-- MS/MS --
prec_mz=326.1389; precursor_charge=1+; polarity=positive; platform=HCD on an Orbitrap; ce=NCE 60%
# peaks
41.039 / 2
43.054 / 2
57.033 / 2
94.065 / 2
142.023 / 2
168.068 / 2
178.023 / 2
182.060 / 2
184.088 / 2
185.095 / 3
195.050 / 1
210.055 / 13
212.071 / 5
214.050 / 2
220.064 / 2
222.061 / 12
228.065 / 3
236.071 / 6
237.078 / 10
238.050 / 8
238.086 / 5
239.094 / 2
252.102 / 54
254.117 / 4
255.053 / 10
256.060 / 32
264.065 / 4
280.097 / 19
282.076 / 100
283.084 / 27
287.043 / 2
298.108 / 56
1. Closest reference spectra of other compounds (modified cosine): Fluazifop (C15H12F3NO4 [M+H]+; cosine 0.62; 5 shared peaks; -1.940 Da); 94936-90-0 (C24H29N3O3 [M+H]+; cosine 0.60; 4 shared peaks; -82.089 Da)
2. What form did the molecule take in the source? [M+H]+
3. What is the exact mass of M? 325.1314
4. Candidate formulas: C19H19NO4 (+0.7 ppm), C11H20F5NO4 (+1.2 ppm), C14H22F3NO2S (-2.2 ppm), C7H19F4N7OS (+2.6 ppm), C20H20FNS (+4.8 ppm); 21 CHNOPSFCl formulas within 5 ppm
5. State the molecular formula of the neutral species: C19H19NO4
6. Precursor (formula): C19H20NO4+
7. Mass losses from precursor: C2H4 (ethylene) to 298.108
8. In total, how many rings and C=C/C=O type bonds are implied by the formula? 11
9. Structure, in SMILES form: CCOC(=O)c1cc2c(=O)c3cc(C(C)C)ccc3oc2nc1C
10. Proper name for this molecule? ethyl 7-isopropyl-2-methyl-5-oxo-5H-chromeno[2,3-b]pyridine-3-carboxylate
